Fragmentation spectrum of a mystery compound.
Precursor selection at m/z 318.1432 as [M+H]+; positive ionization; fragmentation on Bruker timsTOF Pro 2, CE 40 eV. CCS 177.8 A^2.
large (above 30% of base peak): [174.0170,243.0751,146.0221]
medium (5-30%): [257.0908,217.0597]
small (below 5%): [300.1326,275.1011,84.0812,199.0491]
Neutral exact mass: 317.1351. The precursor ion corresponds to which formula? C14H19F3N3O2+. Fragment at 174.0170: C7H3F3NO+. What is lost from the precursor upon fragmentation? H2O (water) to 300.1326. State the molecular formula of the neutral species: C14H18F3N3O2. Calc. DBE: 6. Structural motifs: amide, alcohol, tertiary amine, pyridine, piperazine, trifluoromethyl. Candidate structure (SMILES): CC(O)CN1CCN(C(=O)c2ccc(C(F)(F)F)nc2)CC1. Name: 1-{4-[6-(trifluoromethyl)pyridine-3-carbonyl]piperazin-1-yl}propan-2-ol.
